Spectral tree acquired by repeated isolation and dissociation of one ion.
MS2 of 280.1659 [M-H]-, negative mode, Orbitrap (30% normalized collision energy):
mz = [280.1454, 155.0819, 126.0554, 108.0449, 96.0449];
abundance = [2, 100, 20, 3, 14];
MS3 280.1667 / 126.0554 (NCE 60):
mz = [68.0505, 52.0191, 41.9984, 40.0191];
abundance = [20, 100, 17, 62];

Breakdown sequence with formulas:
C14H22N3O3-, minus C8H14N2O gives C6H8NO2-
Elemental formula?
C14H23N3O3
Compound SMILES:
O1CC(=O)NC12CCN(C(=O)NC1CCCCC1)CC2
